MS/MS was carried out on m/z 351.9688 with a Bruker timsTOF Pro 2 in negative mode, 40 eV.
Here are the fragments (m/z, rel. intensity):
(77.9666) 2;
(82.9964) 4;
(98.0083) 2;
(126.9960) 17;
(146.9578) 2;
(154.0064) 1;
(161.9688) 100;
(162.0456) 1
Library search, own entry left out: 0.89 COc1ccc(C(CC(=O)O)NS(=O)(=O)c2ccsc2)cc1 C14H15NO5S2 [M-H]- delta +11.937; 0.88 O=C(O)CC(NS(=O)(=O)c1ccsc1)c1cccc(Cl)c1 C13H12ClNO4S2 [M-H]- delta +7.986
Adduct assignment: [M-H]-
Neutral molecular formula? C12H10ClF2NO3S2
Exercise: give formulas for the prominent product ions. 161.9688 C4H4NO2S2-, 126.9960 C6H4ClO-, 82.9964 C4H3S-
What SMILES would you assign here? O=S(=O)(NCc1cc(Cl)ccc1OC(F)F)c1ccsc1
